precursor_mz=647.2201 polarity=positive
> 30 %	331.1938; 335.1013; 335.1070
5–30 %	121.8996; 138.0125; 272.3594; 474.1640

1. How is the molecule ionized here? [2M+Na]+
2. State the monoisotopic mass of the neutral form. 312.1144
3. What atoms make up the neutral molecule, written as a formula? C14H20N2O4S
4. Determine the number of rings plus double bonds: 6
5. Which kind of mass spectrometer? Bruker timsTOF Pro 2
6. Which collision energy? 20 eV
7. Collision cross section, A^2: 249.4
